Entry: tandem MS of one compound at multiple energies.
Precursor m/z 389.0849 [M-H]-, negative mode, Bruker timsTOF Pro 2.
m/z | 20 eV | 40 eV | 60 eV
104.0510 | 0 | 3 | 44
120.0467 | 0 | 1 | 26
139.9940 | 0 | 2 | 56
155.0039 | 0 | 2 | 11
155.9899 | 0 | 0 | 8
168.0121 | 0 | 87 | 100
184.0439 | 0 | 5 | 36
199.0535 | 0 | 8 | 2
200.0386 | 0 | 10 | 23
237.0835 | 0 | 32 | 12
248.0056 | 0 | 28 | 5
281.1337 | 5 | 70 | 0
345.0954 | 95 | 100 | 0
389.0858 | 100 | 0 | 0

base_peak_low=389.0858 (C15H21N2O6S2-); base_peak_high=168.0121 (C7H6NO2S-)
1. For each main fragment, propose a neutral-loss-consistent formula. 345.0954 C14H21N2O4S2-; 248.0056 C8H10NO4S2-; 200.0386 C8H10NO3S-; 184.0439 C8H10NO2S-; 168.0121 C7H6NO2S-; 139.9940 C6H4O2S-; 104.0510 C7H6N-
2. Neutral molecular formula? C15H22N2O6S2
3. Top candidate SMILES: CC1CC(C(=O)O)CN(S(=O)(=O)c2ccc(S(=O)(=O)N(C)C)cc2)C1
4. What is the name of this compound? 1-[4-(dimethylsulfamoyl)benzenesulfonyl]-5-methylpiperidine-3-carboxylic acid
